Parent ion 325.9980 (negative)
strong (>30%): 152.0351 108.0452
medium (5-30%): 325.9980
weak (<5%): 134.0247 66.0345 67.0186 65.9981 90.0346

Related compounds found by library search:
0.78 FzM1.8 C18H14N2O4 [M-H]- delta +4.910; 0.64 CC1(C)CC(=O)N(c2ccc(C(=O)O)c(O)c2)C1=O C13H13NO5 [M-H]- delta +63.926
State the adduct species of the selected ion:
[M-H]-
Determine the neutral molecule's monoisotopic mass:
327.0065
Candidate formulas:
C7H16Cl2FN3O2S2 (+2.4 ppm), C12H10Cl2F3NO2 (+3.7 ppm), C14H11Cl2NO4 (-3.8 ppm), C9H7F2NO10 (+4.5 ppm); 42 CHNOPSFCl formulas within 5 ppm
Elemental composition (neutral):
C14H11Cl2NO4
Give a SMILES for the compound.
c1(C(=O)O)ccc(NCc2cc(Cl)cc(Cl)c2O)cc1O
Instrument:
Orbitrap ID-X
CE:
merged NCE 15/20/60
